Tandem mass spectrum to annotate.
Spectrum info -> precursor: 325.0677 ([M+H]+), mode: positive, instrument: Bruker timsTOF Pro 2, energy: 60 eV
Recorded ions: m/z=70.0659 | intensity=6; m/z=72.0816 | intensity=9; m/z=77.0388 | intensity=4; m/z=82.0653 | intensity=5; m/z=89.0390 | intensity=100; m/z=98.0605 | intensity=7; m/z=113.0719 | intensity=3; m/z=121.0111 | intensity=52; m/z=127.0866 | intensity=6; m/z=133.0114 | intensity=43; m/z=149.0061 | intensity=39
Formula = C14H16N2O3S2
Smiles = C1C(=O)NCC(C)(C)N1S(=O)(=O)c1csc2ccccc12
